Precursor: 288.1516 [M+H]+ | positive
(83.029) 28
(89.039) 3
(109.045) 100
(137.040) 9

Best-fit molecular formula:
C16H18FN3O
PRECURSOR_FORMULA:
C16H19FN3O+
What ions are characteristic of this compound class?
109.045 = fluorobenzyl
Structure, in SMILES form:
c1cc(C2CCCN(C(=O)c3cc(F)ccc3C)C2)[nH]n1
Which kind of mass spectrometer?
Bruker timsTOF Pro 2
Which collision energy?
60 eV
Collision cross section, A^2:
163.5
